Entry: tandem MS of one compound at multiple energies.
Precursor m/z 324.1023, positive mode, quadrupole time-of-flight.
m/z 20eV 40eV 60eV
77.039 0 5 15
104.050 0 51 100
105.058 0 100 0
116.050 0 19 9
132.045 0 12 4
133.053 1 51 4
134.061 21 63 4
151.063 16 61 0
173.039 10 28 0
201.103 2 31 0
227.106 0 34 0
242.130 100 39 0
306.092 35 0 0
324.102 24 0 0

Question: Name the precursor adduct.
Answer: [M+H]+
Question: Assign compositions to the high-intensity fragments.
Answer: 306.092 C14H16N3O3S+; 151.063 C8H9NO2+; 134.061 C8H8NO+; 133.053 C8H7NO+; 132.045 C8H6NO+; 116.050 C8H6N+; 105.058 C7H7N+; 104.050 C7H6N+
Question: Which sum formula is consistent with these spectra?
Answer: C14H17N3O4S
Question: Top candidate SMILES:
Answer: CCn1cc(S(=O)(=O)N(C)c2ccccc2C(=O)O)nc1C
